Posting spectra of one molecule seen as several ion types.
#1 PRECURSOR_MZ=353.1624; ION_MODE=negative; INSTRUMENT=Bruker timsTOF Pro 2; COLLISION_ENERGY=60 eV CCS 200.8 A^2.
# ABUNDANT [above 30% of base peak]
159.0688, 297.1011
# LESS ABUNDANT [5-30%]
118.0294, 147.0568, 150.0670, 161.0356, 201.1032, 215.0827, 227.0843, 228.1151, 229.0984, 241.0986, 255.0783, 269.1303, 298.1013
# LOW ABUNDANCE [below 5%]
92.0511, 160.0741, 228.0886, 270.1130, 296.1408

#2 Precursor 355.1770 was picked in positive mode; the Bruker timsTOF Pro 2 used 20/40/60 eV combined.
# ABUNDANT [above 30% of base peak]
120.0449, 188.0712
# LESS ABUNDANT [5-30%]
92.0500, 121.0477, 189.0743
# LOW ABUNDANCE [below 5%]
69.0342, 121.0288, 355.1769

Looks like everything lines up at 354.1697 from 353.1624 as [M-H]-, 354.1697 from 355.1770 as [M+H]+ neutral.
State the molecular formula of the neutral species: C19H22N4O3. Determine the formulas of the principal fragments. from the [M+H]+ precursor, 188.0712 C11H10NO2+; 120.0449 C7H6NO+; 92.0500 C6H6N+. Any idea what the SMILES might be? Cc1noc(C2CCN(C(=O)c3ccc(NC(=O)C4CC4)cc3)CC2)n1.
